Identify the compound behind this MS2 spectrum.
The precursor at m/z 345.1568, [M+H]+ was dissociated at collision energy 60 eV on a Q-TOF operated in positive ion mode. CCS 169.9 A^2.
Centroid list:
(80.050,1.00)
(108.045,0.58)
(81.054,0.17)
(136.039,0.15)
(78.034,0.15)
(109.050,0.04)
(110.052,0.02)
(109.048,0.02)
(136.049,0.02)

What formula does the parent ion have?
C17H21N4O4+
Fragment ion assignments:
136.039 C7H6NO2+, 108.045 C6H6NO+, 80.050 C5H6N+
Q: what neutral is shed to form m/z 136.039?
C10H15N3O2
Give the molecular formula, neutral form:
C17H20N4O4
Q: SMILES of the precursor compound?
CC1CN(C(=O)Cn2ccccc2=O)CC(c2nc(C3CC3)no2)O1
